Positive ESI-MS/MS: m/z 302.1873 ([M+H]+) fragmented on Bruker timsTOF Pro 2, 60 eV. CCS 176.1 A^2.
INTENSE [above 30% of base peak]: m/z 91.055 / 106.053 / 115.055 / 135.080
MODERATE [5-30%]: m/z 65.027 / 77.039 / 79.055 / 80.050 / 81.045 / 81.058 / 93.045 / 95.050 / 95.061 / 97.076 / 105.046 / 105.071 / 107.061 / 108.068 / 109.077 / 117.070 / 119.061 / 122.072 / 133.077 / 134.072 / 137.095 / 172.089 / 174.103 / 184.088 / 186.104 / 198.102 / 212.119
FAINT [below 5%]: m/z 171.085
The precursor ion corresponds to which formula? C17H24N3O2+. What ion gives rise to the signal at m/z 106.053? C6H6N2+. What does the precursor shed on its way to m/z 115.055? C8H17N3O2. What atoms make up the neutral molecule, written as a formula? C17H23N3O2. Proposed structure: CCOCc1nc(C)cc(N2CCCC2c2ccc(C)o2)n1. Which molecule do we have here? 2-(ethoxymethyl)-4-methyl-6-[2-(5-methylfuran-2-yl)pyrrolidin-1-yl]pyrimidine.
